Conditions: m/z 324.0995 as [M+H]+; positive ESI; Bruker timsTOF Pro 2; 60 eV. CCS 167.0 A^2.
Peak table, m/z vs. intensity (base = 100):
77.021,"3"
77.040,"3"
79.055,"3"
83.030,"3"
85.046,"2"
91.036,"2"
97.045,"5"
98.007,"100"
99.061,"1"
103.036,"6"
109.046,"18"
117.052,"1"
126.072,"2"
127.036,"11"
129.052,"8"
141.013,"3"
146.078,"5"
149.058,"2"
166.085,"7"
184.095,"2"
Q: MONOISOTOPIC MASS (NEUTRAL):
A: 323.0915
Q: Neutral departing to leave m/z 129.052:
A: C8H9N3OS
Q: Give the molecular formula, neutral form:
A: C12H16F3N3O2S
Q: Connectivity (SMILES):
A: O=C(NCc1nccs1)N1CCCC(O)(C(F)(F)F)CC1
